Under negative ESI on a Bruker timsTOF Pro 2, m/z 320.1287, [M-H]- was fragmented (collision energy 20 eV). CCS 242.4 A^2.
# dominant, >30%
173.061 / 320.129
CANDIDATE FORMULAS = C7H22Cl2FN9 (+0.2 ppm), C10H17F2N7O3 (-0.4 ppm), C12H23N3O5S (+0.4 ppm), C20H19NO3 (-1.6 ppm), C8H22F2N5O4P (-5.5 ppm); 41 CHNOPSFCl formulas within 10 ppm
FORMULA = C20H19NO3
FRAGMENTS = 173.061 C11H9O2-
NAME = N-(2,6-dimethylphenyl)-7,8-dimethyl-4-oxo-4H-chromene-2-carboxamide
SMILES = Cc1cccc(C)c1NC(=O)c1cc(=O)c2ccc(C)c(C)c2o1
